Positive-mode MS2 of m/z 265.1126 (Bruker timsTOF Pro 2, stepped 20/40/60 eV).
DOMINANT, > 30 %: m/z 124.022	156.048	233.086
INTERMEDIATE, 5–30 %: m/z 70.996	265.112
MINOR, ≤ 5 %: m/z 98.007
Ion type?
[M+H]+
What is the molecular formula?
C12H16N4OS
Deduced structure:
n1(Cc2csc(C(C)OC)n2)cc(C2CC2)nn1
